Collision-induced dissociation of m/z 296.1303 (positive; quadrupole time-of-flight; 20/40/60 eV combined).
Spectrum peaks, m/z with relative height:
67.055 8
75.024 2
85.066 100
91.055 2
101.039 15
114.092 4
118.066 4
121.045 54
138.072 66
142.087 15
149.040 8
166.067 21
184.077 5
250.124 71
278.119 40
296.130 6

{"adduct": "[M+H]+", "formula": "C15H18FNO4", "smiles": "O=C(NCC(C(=O)O)c1ccc(F)cc1)C1CCCCO1"}
